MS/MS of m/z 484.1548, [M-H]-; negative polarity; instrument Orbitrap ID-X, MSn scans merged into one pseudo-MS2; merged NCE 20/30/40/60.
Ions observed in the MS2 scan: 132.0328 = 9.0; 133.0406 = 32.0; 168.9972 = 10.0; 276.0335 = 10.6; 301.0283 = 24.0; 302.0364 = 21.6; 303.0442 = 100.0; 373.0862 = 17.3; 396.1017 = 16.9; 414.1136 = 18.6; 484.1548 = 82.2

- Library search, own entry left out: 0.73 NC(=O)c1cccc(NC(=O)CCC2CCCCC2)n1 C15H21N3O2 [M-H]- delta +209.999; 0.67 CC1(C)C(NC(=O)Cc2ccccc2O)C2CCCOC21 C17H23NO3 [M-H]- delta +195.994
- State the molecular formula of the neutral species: C24H25ClFN5O3
- Determine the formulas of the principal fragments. 414.1136 C20H18ClFN5O2-; 373.0862 C21H14ClN4O-
- Structure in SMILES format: CN(C)CC=CC(=O)Nc1cc2c(Nc3ccc(F)c(Cl)c3)ncnc2cc1OC1CCOC1
- Name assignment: Afatinib
